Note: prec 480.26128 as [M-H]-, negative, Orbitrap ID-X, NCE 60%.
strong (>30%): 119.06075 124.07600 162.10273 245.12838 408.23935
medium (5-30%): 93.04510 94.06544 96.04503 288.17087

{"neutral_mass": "481.2689", "precursor_ion": "C26H34N5O4-", "formula": "C26H35N5O4", "smiles": "N1(c2ccccn2)CCN(C(=O)CC2CCN(C(=O)c3c(C)[nH]c(C(=O)OCC)c3C)CC2)CC1"}
